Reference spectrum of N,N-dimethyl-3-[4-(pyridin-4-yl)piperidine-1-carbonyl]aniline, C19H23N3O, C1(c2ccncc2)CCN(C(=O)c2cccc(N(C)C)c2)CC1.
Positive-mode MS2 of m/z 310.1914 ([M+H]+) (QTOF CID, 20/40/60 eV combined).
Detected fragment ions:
{77.039, 7} "C6H5+"
{79.055, 5} "C6H7+"
{91.055, 6} "C7H7+"
{105.058, 8} "C7H7N+"
{120.081, 58} "C8H10N+"
{146.097, 5} "C10H12N+"
{148.076, 44} "C9H10NO+"
{310.191, 100} "C19H24N3O+"
